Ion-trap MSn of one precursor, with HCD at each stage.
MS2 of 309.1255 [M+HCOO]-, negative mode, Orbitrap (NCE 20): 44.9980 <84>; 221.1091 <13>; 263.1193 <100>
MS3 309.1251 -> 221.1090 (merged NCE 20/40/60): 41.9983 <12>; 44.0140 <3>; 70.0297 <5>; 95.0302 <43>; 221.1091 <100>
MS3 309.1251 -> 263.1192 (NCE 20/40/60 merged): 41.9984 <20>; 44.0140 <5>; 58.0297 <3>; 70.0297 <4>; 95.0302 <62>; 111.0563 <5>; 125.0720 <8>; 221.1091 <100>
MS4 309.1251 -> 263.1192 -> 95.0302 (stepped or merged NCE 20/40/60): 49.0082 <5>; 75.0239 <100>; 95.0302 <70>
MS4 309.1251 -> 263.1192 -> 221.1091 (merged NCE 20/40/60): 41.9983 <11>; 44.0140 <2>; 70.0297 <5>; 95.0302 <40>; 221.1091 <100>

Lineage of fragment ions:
C15H18FN2O4- -(C3H4O3)-> C12H14FN2O-
C15H18FN2O4- -(CH2O2)-> C14H16FN2O2- -(C8H12N2O2)-> C6H4F-
C15H18FN2O4- -(CH2O2)-> C14H16FN2O2- -(C2H2O)-> C12H14FN2O-
FORMULA: C14H17FN2O2
SMILES: CC(=O)N1CCC(NC(=O)c2ccc(F)cc2)CC1
